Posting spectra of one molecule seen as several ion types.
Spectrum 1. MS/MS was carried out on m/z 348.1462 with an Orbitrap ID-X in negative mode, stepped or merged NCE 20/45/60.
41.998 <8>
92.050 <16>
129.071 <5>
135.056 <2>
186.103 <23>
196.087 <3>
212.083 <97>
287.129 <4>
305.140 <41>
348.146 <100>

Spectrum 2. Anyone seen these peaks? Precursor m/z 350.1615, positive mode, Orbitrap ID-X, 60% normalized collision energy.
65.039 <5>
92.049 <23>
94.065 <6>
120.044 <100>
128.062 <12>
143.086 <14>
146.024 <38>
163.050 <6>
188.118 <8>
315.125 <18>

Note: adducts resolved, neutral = 349.1535 from 348.1462 as [M-H]-; 349.1542 from 350.1615 as [M+H]+.
FORMULA	C19H19N5O2
FRAGMENTS	from the [M-H]- precursor, 305.140 C18H17N4O-; 212.083 C12H10N3O-; 186.103 C11H12N3-; 92.050 C6H6N-; 41.998 CNO-
SMILES	Cc1cc(C)cc(-c2cc(NC(=O)c3ccc(NC(N)=O)cc3)n[nH]2)c1
